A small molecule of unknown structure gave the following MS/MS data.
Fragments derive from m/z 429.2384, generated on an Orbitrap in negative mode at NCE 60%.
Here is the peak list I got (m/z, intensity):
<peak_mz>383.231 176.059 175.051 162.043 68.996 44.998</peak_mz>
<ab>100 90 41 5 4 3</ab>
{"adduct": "[M+HCOO]-", "formula": "C23H32N2O3", "smiles": "CC1CCC2C(C)(C)C(O)CCC2(C)C12Cc1c(O)cc3c(c1O2)C(N)=NC3"}
